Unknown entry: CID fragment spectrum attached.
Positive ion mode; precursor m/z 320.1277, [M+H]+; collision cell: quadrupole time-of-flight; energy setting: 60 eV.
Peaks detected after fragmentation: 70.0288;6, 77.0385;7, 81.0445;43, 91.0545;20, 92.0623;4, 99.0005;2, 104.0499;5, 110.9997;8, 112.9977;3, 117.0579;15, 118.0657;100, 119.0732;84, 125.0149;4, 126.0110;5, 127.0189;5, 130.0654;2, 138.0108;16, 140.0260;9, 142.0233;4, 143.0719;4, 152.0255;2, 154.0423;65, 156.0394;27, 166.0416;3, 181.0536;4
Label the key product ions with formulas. 154.0423 C8H9ClN+; 138.0108 C7H5ClN+; 119.0732 C8H9N+; 118.0657 C8H8N+; 81.0445 C4H5N2+. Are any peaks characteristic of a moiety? 77.0385 = phenyl. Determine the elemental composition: C15H18ClN5O. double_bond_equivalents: 9. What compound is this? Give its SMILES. O=C(NCc1cc[nH]n1)N1CCN(c2ccccc2Cl)CC1. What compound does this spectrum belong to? 4-(2-chlorophenyl)-N-[(1H-pyrazol-3-yl)methyl]piperazine-1-carboxamide.
